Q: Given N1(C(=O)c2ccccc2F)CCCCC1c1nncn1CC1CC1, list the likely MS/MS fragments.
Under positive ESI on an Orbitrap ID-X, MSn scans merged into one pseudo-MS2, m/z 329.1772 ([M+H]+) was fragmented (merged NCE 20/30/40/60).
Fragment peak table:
55.0540:130
74.0150:87
75.0228:495
113.0396:191
123.0238:999
123.0351:264
124.0866:57
136.0868:189
206.0974:115
246.1037:97
275.1303:611
329.1767:425
